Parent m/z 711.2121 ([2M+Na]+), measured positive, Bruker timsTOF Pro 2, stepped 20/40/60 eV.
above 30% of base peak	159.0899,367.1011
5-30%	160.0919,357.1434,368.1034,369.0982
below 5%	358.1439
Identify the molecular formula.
C17H17FN4OS
Tentative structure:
Cc1c(F)ccc2sc(NC(=O)N(C)CCc3ccccn3)nc12
